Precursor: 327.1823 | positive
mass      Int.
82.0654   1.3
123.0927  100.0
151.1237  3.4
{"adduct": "[M+H]+", "candidate_formulas": "C18H22N4O2 (+2.3 ppm), C17H27ClN2O2 (-3.3 ppm), C13H23ClN8 (+4.9 ppm); 33 CHNOPSFCl formulas within 10 ppm", "formula": "C18H22N4O2", "smiles": "COc1cccc(-c2noc(C(C)Cc3c(C)nn(C)c3C)n2)c1", "name": "3-(3-methoxyphenyl)-5-[1-(1,3,5-trimethyl-1H-pyrazol-4-yl)propan-2-yl]-1,2,4-oxadiazole", "instrument": "Bruker timsTOF Pro 2", "collision_energy": "40 eV", "ccs": "179.4"}
